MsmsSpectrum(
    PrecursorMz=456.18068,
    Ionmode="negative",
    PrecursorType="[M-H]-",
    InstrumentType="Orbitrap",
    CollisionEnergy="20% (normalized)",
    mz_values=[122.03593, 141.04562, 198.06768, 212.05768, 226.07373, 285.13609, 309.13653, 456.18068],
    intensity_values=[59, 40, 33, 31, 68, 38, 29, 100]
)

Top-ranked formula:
C24H23N7O3
Compound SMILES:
O=C(Cn1cnc2c(nnn2-c2ccccc2)c1=O)NCc1ccccc1CN1CCCC1=O
